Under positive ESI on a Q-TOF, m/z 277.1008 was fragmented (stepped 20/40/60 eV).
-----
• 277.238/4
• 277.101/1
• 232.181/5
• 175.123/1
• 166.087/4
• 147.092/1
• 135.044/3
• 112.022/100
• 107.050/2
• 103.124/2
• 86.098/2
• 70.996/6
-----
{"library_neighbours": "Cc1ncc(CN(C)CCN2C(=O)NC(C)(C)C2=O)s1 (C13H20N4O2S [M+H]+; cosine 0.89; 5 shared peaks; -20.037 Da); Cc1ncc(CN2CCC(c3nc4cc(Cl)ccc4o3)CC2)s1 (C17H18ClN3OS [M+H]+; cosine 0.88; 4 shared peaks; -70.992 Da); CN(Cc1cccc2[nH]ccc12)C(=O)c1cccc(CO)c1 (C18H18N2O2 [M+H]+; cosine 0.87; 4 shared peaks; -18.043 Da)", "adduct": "[M+H]+", "candidate_formulas": "C14H16N2O2S (+1.0 ppm), C9H11F3N6O (-4.1 ppm), C11H14F6O (-4.9 ppm), C12H21O3PS (-5.0 ppm); 36 CHNOPSFCl formulas within 10 ppm", "formula": "C14H16N2O2S", "precursor_ion": "C14H17N2O2S+", "fragments": "166.087 C9H12NO2+; 112.022 C5H6NS+", "smiles": "Cc1ncc(CN(C)Cc2ccc(C(=O)O)cc2)s1"}
